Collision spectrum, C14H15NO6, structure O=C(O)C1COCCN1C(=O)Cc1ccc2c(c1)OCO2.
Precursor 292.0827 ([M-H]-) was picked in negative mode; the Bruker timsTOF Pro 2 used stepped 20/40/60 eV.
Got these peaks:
107.051	5	C7H7O-
130.052	100	C5H8NO3-
132.022	8	C8H4O2-
133.030	5	C8H5O2-
135.045	18	C8H7O2-
161.025	11	C9H5O3-
179.035	13
248.093	2	C13H14NO4-
292.084	3	C14H14NO6-
CCS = 170.9
